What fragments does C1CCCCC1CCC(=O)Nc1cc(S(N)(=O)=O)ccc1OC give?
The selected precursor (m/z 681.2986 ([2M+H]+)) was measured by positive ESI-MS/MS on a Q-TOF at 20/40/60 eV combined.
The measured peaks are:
341.1522 100
324.1275 53
124.0762 25
260.1648 15
122.0604 9
119.0859 5
95.0879 4
186.0229 4
Collision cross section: 257.8
